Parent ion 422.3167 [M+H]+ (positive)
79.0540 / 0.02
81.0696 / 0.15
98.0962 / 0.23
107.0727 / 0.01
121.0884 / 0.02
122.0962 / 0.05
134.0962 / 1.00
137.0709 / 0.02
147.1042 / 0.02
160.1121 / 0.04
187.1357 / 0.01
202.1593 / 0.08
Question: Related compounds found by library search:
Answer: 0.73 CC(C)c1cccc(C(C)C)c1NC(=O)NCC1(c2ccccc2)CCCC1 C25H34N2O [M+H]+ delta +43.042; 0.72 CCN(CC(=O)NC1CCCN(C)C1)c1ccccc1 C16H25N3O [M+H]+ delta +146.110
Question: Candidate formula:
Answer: C27H39N3O
Question: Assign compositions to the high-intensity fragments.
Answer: 202.1593 C14H20N+, 160.1121 C11H14N+, 134.0962 C9H12N+, 122.0962 C8H12N+, 98.0962 C6H12N+, 81.0696 C6H9+
Question: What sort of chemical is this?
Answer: Benzene and substituted derivatives / N-phenylureas
Question: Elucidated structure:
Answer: CC(C)c1cccc(C(C)C)c1NC(=O)NCC1(c2ccc(N(C)C)cc2)CCCC1
Question: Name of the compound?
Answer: Nevanimibe
Question: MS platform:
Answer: Orbitrap ID-X
Question: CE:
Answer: NCE 60%
